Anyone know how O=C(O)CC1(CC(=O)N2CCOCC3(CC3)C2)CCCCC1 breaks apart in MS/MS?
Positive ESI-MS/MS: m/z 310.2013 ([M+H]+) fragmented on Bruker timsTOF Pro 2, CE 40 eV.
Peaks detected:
81.071 | 77; 86.061 | 80; 95.086 | 197; 123.081 | 999; 128.107 | 154; 180.139 | 42; 208.134 | 374; 264.196 | 82
